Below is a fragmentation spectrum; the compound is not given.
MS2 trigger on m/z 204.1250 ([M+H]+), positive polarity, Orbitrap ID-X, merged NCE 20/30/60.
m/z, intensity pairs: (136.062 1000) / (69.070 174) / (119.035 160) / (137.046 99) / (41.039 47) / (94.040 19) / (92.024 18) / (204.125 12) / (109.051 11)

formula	C10H13N5
smiles	CC(C)=CCn1cnc(N)c2ncnc1-2
name	Triacanthine
